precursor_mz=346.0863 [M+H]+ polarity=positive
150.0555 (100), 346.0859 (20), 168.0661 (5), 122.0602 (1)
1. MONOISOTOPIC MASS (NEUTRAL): 345.0783
2. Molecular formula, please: C16H15N3O4S
3. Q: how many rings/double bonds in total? 11
4. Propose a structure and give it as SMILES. CS(=O)(=O)c1ccc(-c2noc(-c3coc(C4CCC4)n3)n2)cc1
5. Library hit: 5-(2-cyclobutyl-1,3-oxazol-4-yl)-3-(4-methanesulfonylphenyl)-1,2,4-oxadiazole
6. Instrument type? Bruker timsTOF Pro 2
7. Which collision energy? 20 eV
8. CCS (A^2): 192.1
